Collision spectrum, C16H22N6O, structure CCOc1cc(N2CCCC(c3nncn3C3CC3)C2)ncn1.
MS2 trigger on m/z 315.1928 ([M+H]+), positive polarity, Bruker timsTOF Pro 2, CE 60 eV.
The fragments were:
Peak m/z	intensity
95.025	32
96.056	44
108.057	28
120.057	57
122.072	68
134.072	78
136.088	100
138.067	46
150.067	39
160.088	50
176.119	47
178.099	34
CCS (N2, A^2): 173.3
